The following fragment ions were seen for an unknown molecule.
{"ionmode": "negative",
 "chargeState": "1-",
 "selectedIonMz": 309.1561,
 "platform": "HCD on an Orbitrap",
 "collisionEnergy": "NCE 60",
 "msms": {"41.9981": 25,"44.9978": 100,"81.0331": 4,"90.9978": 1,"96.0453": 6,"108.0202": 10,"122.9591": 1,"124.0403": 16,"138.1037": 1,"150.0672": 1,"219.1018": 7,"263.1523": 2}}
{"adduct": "[M+HCOO]-", "formula": "C13H20N4O2", "smiles": "CC(C)Cn1cc(NC(=O)C2CCNC(=O)C2)cn1"}
